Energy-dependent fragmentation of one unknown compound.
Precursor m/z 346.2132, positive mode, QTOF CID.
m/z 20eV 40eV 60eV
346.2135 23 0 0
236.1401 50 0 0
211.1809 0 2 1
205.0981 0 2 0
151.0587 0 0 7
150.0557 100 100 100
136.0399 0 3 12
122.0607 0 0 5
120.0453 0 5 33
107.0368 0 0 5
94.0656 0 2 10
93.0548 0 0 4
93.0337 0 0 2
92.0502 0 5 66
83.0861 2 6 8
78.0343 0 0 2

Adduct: [M+H]+
Fragments: 236.1401 C12H18N3O2+; 150.0557 C8H8NO2+; 136.0399 C7H6NO2+; 120.0453 C7H6NO+; 94.0656 C6H8N+; 92.0502 C6H6N+
Formula: C19H27N3O3
Smiles: COc1nc(C)ccc1C(=O)N1CCN(C(=O)C2CCCCC2)CC1
